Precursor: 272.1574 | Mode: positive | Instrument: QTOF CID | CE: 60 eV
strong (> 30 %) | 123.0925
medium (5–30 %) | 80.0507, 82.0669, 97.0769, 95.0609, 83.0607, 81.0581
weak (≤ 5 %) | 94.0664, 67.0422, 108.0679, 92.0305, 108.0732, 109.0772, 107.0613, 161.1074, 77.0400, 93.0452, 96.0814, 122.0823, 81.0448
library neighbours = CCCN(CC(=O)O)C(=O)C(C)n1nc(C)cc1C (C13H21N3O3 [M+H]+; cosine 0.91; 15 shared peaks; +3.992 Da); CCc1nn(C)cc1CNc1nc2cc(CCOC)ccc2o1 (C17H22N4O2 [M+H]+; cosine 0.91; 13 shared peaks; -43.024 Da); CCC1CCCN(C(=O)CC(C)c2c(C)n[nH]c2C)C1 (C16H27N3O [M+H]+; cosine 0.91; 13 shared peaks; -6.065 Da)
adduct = [M+H]+
formula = C13H19F2N3O
rdbe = 5
name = N-cyclopropyl-N-(2,2-difluoroethyl)-2-(3,5-dimethyl-1H-pyrazol-1-yl)propanamide
smiles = Cc1cc(C)n(C(C)C(=O)N(CC(F)F)C2CC2)n1
